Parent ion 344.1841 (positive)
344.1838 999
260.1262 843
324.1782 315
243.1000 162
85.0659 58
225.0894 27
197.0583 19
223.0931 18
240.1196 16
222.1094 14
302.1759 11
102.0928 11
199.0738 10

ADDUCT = [M+H]+
FORMULA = C18H24F3NO2
PRECURSOR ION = C18H25F3NO2+
FRAGMENTS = 324.1782 C18H24F2NO2+; 260.1262 C13H17F3NO+; 243.1000 C13H14F3O+
NEUTRAL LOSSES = FH (hydrogen fluoride) to 324.1782
SMILES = CCC(C)C(=O)NCC1(c2cccc(C(F)(F)F)c2)CCOCC1
INSTRUMENT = Bruker timsTOF Pro 2
COLLISION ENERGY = 20 eV
CCS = 178.5
